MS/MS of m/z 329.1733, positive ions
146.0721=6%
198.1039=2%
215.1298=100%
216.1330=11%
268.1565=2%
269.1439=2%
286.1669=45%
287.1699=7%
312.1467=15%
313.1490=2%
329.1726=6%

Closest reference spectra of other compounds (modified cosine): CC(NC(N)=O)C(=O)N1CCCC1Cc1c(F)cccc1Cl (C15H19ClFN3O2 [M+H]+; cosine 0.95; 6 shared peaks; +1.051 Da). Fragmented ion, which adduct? [M+H]+. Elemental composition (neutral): C16H20N6O2. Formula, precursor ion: C16H21N6O2+. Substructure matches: amide, urea, benzene ring, pyrrolidine. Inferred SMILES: CC(NC(N)=O)C(=O)N1CCCC1c1nc(-c2ccccc2)n[nH]1. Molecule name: {1-oxo-1-[2-(3-phenyl-1H-1,2,4-triazol-5-yl)pyrrolidin-1-yl]propan-2-yl}urea. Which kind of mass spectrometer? Bruker timsTOF Pro 2. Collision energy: 20 eV.
